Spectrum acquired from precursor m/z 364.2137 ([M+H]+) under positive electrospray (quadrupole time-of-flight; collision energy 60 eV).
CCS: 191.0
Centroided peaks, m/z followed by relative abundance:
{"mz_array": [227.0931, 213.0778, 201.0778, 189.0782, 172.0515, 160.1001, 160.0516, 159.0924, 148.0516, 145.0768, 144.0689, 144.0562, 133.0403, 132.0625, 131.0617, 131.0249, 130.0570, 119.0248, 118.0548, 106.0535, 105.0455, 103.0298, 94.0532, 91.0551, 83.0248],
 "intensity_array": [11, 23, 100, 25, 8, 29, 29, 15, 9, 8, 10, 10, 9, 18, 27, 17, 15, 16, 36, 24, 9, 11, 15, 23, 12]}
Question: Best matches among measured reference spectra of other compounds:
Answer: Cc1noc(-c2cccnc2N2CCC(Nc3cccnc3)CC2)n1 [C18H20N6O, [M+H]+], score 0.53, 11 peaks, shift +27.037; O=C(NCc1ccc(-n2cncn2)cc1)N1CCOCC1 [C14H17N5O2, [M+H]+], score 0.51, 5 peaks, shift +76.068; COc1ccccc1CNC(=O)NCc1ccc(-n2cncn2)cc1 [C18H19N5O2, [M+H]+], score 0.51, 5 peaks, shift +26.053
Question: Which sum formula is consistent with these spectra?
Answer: C21H25N5O
Question: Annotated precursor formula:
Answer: C21H26N5O+
Question: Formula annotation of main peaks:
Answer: 201.0778 C10H9N4O+, 160.1001 C10H12N2+, 160.0516 C8H6N3O+
Question: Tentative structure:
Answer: C(Nc1ncccc1-c1nc(C)no1)C(C1CC1)N(C)Cc1ccccc1
